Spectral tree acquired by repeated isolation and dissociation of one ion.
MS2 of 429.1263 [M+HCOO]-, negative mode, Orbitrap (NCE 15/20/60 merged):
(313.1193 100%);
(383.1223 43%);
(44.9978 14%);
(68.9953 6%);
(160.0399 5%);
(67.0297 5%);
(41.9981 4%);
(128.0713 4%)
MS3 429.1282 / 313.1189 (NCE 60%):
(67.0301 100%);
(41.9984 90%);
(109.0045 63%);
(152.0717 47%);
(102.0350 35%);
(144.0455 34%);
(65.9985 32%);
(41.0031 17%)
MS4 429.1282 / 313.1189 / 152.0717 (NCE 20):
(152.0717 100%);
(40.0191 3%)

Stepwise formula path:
C19H20F3N2O6-, minus C2H3F3O2 gives C17H17N2O4-, minus C9H7NO2 gives C8H10NO2-
Formula	C18H19F3N2O4
Smiles	C1CC(c2nc(C(=O)NCC(O)(c3ccccc3)C(F)(F)F)co2)CCO1
